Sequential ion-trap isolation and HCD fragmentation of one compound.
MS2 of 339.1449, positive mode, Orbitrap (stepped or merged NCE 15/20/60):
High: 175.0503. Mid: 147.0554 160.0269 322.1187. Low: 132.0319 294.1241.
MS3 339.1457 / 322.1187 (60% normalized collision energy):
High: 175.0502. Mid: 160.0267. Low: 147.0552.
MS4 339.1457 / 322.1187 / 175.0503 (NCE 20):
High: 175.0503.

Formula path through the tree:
C18H19N4O3+, minus H3N gives C18H16N3O3+, minus C9H9NO gives C9H7N2O2+
1. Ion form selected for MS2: [M+H]+
2. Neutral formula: C18H18N4O3
3. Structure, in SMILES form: COc1ccn2ncc(C(=O)NC(Cc3ccccc3)C(N)=O)c2c1
